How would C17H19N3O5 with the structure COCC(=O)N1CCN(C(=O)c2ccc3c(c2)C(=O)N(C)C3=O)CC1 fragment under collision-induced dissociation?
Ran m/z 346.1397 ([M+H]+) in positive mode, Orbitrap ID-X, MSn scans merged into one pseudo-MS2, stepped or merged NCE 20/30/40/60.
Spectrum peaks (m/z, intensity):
65.039	39
74.015	26	C6H2+
75.023	32	C6H3+
103.018	100	C7H3O+
160.039	11	C9H6NO2+
178.050	7
188.034	79	C10H6NO3+
346.140	9	C17H20N3O5+
